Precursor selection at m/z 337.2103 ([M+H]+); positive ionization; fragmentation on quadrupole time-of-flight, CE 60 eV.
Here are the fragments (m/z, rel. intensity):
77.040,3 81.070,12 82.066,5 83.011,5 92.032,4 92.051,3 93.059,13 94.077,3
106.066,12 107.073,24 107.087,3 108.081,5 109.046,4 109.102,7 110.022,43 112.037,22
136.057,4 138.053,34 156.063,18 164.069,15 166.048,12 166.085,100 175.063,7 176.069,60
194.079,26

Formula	C16H27F3N2O2
Smiles	O=C(NCC1(O)CCCCCC1)C1CCN(CC(F)(F)F)CC1
